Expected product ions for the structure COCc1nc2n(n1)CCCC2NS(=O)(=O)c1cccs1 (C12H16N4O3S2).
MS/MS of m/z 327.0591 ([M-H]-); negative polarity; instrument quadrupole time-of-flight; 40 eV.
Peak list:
77.9655(8) = NO2S-
80.0261(21) = C3H2N3-
82.0441(4)
82.9970(24) = C4H3S-
112.0518(100) = C4H6N3O-
146.9567(4) = C4H3O2S2-
161.9684(27) = C4H4NO2S2-
327.0573(4) = C12H15N4O3S2-
Ion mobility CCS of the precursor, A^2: 173.0
